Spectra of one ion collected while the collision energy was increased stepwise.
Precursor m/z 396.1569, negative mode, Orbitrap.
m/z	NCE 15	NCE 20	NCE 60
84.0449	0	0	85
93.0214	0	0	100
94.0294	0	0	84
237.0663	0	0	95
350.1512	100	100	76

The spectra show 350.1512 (C20H20N3O3-) as the strongest signal at low energy, with 93.0214 (C5H3NO-) taking its place at high energy.
Question: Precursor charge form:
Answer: [M+HCOO]-
Question: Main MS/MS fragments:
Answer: 350.1512 C20H20N3O3-; 237.0663 C14H9N2O2-; 94.0294 C5H4NO-; 93.0214 C5H3NO-; 84.0449 C4H6NO-
Question: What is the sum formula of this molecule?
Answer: C20H21N3O3
Question: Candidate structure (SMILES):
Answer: O=C1CCCN1CCC1CN(C(=O)c2cc[nH]c(=O)c2)c2ccccc21
